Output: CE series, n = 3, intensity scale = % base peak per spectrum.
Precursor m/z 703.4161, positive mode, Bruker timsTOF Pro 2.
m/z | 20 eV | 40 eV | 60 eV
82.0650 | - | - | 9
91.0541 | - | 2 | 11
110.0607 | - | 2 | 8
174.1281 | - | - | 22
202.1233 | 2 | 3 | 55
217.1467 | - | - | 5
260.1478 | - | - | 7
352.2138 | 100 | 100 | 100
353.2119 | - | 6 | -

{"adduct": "[2M+H]+", "fragments": "352.2138 C20H26N5O+, 202.1233 C13H16NO+, 174.1281 C12H16N+, 91.0541 C7H7+", "formula": "C20H25N5O", "smiles": "CC(C)n1cc(C#N)c(NC(=O)C2CCCN(Cc3ccccc3)C2)n1"}
